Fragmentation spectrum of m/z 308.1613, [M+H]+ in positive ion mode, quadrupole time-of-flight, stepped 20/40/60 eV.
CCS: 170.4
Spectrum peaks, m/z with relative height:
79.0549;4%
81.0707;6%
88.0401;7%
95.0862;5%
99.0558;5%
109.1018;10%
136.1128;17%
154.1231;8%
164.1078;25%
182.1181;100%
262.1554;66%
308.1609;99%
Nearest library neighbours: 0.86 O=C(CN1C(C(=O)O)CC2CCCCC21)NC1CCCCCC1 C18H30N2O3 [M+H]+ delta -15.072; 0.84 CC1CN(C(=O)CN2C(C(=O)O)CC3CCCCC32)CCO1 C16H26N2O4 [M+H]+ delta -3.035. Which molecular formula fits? C15H21N3O4. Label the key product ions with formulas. 262.1554 C14H20N3O2+, 182.1181 C10H16NO2+, 164.1078 C10H14NO+. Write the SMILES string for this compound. Cc1cc(NC(=O)CN2C(C(=O)O)CC3CCCCC32)no1.
